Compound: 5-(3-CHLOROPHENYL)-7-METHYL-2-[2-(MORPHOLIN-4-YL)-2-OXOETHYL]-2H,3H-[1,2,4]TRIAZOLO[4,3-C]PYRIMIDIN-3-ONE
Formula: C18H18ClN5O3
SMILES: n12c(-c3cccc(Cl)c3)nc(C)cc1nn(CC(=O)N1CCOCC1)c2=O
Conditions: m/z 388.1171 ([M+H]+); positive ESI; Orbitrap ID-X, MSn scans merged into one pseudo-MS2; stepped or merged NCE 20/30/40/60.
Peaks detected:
246.043 [100] | 141.066 [100] | 138.010 [51] | 169.061 [49] | 203.037 [43] | 258.043 [41] | 388.117 [36] | 273.054 [26]
